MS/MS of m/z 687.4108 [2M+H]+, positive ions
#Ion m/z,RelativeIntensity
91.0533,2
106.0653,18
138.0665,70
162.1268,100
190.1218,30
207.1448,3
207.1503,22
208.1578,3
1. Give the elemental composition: C18H25N5O2
2. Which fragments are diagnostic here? 91.0533 = benzyl/tropylium
3. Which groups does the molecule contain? amide, urea, benzene ring, pyrazole
4. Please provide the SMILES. n1(C)nc(C)cc1NC(=O)NC(C(=O)N(CC)CC)c1ccccc1
5. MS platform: Bruker timsTOF Pro 2
6. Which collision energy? 60 eV
